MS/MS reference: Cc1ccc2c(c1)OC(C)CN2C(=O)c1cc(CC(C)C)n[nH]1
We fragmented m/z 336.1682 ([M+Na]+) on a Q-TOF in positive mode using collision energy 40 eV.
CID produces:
strong (>30%): 91.0539 [C7H7+]
medium (5-30%): 65.0363 65.0387 [C5H5+] 67.0563 105.0689 117.0702 [C9H9+] 118.0730 137.1094 141.0688 143.0844 152.0267 171.1190 197.0506 197.0584 [C11H10NaO2+] 198.0567
weak (<5%): 148.0785 [C9H10NO+]
CCS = 190.0
